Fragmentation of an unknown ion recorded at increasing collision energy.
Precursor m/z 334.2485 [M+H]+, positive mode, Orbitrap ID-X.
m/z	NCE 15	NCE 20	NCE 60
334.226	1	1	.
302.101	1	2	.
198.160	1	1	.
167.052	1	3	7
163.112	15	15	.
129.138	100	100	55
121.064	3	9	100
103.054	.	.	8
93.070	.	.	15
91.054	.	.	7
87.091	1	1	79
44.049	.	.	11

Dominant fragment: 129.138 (C7H17N2+) at low energy, 121.064 (C8H9O+) at high energy.
Q: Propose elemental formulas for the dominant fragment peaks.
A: 163.112 C11H15O+; 129.138 C7H17N2+; 121.064 C8H9O+; 93.070 C7H9+; 87.091 C4H11N2+; 44.049 C2H6N+
Q: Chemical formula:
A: C19H31N3O2
Q: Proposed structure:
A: CC(C)Oc1ccc(C(C)NC(=O)N2CCN(C(C)C)CC2)cc1
